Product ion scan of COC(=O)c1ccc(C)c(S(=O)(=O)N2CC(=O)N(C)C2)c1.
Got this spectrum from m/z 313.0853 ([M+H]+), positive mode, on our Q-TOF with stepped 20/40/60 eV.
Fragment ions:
m/z	INTENSITY %
77.0390	12
83.0610	30
89.0392	34
91.0547	53
99.0558	11
105.0341	13
117.0341	28
118.0419	21
119.0497	35
121.0656	42
134.0370	14
135.0445	13
149.0608	64
151.9934	17
177.0665	11
180.9961	18
183.0117	44
210.0226	28
233.0935	13
281.0601	100
